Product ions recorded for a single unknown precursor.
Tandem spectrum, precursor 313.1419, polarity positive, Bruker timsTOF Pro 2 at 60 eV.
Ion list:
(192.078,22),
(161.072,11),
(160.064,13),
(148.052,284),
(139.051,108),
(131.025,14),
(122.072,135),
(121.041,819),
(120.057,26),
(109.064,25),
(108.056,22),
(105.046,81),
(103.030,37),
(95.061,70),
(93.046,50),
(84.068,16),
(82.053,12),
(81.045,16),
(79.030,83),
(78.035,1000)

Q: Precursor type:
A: [M+H]+
Q: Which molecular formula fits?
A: C15H16N6O2
Q: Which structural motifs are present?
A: amide, aniline nitrogen, pyridine, piperazine
Q: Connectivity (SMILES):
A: NC(=O)c1ccc(C(=O)N2CCN(c3cnccn3)CC2)nc1
